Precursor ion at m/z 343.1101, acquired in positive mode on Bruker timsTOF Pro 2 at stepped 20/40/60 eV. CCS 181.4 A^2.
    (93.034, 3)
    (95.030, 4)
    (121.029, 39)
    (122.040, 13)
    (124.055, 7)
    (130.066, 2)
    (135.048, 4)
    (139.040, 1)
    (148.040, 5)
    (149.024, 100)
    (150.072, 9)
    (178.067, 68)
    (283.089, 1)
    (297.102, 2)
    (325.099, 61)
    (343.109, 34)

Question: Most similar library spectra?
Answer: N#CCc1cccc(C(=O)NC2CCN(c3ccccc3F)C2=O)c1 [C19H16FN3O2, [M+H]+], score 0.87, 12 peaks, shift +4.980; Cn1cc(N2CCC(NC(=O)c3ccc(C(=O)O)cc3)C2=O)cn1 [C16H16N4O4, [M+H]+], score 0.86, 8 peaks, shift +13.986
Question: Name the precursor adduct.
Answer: [M+H]+
Question: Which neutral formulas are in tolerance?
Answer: C11H21ClFN4O3P (+1.3 ppm), C12H23ClN2O5S (+3.5 ppm), C18H15FN2O4 (+3.6 ppm), C15H19FN2O4S (-6.2 ppm), C23H15FO2 (-8.1 ppm); 89 CHNOPSFCl formulas within 10 ppm
Question: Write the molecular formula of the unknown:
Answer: C18H15FN2O4
Question: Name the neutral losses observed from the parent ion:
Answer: H2O (water) to 325.099
Question: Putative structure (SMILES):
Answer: O=C(O)c1cccc(C(=O)NC2CCN(c3ccccc3F)C2=O)c1
